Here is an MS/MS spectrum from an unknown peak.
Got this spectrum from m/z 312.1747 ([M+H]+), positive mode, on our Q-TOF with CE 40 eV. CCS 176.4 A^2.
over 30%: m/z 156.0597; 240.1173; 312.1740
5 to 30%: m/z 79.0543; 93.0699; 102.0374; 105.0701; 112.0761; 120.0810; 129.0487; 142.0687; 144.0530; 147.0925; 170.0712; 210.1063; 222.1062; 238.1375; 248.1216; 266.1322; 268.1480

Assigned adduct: [M+H]+. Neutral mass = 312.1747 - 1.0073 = 311.1674 Da.
24 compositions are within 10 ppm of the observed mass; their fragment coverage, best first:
C15H25N3O2S +2.2 ppm, 93%
C8H22FN9OS +7.1 ppm, 88%
C15H22FN3O3 +9.3 ppm, 79%
Given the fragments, C15H25N3O2S is the most plausible formula (+2.2 ppm; RDBE 5).
The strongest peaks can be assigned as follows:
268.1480 C13H22N3OS+, loss of C2H4O
266.1322 C13H20N3OS+, loss of ethanol (C2H6O)
240.1173 C11H18N3OS+, loss of C4H8O
238.1375 C12H20N3S+, loss of C3H6O2
156.0597 C6H10N3S+, loss of C9H16O2
129.0487 C5H9N2S+, loss of C10H17NO2
93.0699 C7H9+, loss of C8H17N3O2S
Here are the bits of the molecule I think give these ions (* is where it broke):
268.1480 *C1CC(O)C12CCN(c1nc(C(C)C)ns1)CC2
266.1322 *C1CC(O)C12CCN(c1nc(C(C)C)ns1)CC2
240.1173 *C(O)C1(*)CCN(c2nc(C(C)C)ns2)CC1
129.0487 *c1nc(C(C)C)ns1
Compound: CCOC1CC(O)C12CCN(c1nc(C(C)C)ns1)CC2; Formula: C15H25N3O2S
